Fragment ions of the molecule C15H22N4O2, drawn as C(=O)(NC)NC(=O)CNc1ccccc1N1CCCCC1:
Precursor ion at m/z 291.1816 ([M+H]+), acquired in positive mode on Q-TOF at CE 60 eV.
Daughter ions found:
119.061:100[C7H7N2+] 173.108:49[C11H13N2+] 145.077:33[C9H9N2+] 133.077:33[C8H9N2+] 130.066:32[C9H8N+] 118.053:32[C7H6N2+] 132.070:28[C8H8N2+] 131.061:21[C8H7N2+]
CCS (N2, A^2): 168.4
